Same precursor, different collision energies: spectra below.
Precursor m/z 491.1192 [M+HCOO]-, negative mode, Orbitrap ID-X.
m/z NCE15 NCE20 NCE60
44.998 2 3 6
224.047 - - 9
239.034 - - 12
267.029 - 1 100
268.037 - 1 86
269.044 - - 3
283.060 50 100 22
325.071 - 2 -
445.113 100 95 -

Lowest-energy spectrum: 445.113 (C22H21O10-) on top. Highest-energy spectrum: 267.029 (C15H7O5-) on top.
Question: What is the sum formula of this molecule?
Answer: C22H22O10
Question: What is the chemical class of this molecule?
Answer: Flavonoids
Question: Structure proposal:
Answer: COc1c(OC2OC(CO)C(O)C(O)C2O)cc2oc(-c3ccccc3)cc(=O)c2c1O
Question: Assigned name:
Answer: Oroxylin 7-O-glucoside
